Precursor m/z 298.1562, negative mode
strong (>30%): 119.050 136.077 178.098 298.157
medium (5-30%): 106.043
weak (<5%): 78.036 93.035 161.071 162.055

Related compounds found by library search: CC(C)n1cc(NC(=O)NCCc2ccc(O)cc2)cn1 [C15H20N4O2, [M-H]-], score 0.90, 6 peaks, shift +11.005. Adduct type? [M-H]-. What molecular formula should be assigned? C17H21N3O2. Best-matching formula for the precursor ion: C17H20N3O2-. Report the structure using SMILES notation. CCC(NC(=O)NCCc1ccc(O)cc1)c1ccncc1. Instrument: Bruker timsTOF Pro 2. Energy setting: 20/40/60 eV combined. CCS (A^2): 170.7.
